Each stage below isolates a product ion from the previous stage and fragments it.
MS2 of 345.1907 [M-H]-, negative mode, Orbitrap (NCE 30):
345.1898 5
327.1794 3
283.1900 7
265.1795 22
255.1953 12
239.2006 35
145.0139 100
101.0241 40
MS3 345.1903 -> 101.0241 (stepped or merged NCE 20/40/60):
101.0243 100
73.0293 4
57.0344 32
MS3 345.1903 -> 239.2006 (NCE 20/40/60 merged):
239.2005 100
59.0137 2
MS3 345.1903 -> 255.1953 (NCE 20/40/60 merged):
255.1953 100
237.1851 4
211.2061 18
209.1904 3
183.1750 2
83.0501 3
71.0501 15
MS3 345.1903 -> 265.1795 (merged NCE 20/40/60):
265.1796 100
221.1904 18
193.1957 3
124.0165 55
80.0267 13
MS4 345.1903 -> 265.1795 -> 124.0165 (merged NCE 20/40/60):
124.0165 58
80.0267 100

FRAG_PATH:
C17H29O7- -(C13H24O4)-> C4H5O3-
C17H29O7- -(C2H2O5)-> C15H27O2-
C17H29O7- -(C2H2O4)-> C15H27O3-
C17H29O7- -(CH4O4)-> C16H25O3- -(C10H21)-> C6H4O3-
Predicted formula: C17H30O7
Natural-product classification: Fatty acids; Fatty Acids and Conjugates
SMILES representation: CCCCCCCCCCC(C(=O)O)C(O)(CCC(=O)O)C(=O)O
Putative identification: (3S,4S)-3-hydroxytetradecane-1,3,4-tricarboxylic acid
